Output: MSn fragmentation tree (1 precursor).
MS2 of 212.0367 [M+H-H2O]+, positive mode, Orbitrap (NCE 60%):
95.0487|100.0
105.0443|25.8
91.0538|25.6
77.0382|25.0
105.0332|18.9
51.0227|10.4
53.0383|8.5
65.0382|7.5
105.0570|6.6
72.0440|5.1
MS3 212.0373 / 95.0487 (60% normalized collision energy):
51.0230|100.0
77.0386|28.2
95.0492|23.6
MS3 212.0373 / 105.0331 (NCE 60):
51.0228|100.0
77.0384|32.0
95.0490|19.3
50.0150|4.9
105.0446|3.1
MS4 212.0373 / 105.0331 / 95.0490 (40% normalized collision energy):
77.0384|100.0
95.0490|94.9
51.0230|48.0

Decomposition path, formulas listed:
C9H10NO3S+, minus C3H3NO2S gives C6H7O+
C9H10NO3S+, minus C2H5NO2S gives C7H5O+
{"formula": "C9H11NO4S", "name": "2-(dimethylsulfamoyl)benzoic acid", "smiles": "CN(C)S(=O)(=O)c1ccccc1C(=O)O"}
